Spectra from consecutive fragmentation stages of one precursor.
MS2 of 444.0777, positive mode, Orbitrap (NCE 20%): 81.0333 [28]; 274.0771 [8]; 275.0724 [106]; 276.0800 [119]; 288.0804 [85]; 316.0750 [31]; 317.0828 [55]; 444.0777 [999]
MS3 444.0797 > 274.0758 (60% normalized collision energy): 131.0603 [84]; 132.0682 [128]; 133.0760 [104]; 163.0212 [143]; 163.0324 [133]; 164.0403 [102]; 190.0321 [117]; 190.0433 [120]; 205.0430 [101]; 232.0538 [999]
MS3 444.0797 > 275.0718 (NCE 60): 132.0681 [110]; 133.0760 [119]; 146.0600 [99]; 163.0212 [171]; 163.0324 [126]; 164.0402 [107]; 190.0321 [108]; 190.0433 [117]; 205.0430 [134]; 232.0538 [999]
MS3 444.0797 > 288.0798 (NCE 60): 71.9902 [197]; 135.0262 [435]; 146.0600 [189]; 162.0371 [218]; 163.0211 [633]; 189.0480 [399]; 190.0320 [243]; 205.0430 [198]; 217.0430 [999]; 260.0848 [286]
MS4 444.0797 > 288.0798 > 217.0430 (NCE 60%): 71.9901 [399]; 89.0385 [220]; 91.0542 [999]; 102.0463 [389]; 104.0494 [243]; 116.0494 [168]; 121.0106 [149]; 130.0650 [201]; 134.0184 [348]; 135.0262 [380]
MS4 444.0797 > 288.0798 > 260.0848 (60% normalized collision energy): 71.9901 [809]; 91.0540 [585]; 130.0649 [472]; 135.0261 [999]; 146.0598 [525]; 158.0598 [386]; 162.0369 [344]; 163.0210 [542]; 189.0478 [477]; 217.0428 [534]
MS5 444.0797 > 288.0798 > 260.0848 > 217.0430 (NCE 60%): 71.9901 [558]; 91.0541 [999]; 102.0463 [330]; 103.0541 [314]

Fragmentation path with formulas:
C21H19ClN3O4S+ -(C7H5ClO2)-> C14H14N3O2S+ -(C3H5NO)-> C11H9N2OS+
C21H19ClN3O4S+ -(C7H5ClO2)-> C14H14N3O2S+ -(CO)-> C13H14N3OS+ -(C2H5N)-> C11H9N2OS+
Precursor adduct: [M+H]+
State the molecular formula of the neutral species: C21H18ClN3O4S
Putative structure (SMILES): Cc1sc(NC(=O)COc2ccc(Cl)cc2)nc1-c1ccc2c(c1)NC(=O)C(C)O2
